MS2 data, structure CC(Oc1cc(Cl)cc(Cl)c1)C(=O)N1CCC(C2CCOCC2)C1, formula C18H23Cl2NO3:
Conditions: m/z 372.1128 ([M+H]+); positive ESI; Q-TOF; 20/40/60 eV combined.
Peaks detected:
70.065 (8) C4H8N+
86.060 (9) C4H8NO+
93.070 (4) C7H9+
95.086 (4) C7H11+
98.060 (4) C5H8NO+
98.097 (3) C6H12N+
110.097 (5) C7H12N+
125.015 (7) C7H6Cl+
126.092 (100) C7H12NO+
154.018 (5)
154.123 (28) C9H16NO+
156.139 (29) C9H18NO+
168.138 (7) C10H18NO+
182.117 (4) C10H16NO2+
182.154 (60) C11H20NO+
188.987 (12) C8H7Cl2O+
210.149 (12) C12H20NO2+
211.156 (14) C12H21NO2+
372.113 (98) C18H24Cl2NO3+
CCS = 194.1
